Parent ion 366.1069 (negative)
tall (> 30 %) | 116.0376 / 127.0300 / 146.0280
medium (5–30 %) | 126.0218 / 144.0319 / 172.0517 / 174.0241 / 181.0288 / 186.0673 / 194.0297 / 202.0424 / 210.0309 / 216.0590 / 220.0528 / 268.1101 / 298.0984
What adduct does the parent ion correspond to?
[M-H]-
Formula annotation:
C17H16F3N3O3
SMILES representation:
C(n1c(=O)[nH]c2ccc(C(=O)N(CC)Cc3ccoc3)cc21)C(F)(F)F
Instrument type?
Bruker timsTOF Pro 2
Energy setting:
60 eV
Collision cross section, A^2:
183.1
